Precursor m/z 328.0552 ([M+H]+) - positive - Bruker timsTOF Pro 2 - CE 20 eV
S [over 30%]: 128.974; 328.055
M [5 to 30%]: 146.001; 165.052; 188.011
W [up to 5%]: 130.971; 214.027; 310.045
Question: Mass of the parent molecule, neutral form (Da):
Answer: 327.0474
Question: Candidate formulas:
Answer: C15H12ClF2NO3 (+1.7 ppm), C9H14ClN3O8 (+3.0 ppm), C18H11ClFNO2 (+5.2 ppm), C10H12F3N3O4S (-6.5 ppm); 90 CHNOPSFCl formulas within 10 ppm
Question: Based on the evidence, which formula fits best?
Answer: C15H12ClF2NO3
Question: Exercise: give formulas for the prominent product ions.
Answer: 310.045 C15H11ClF2NO2+, 188.011 C7H7ClNO3+, 165.052 C10H7F2+, 146.001 C5H5ClNO2+, 128.974 C5H2ClO2+
Question: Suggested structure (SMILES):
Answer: O=C(c1ccoc1Cl)N1CC(O)CC1c1ccc(F)c(F)c1
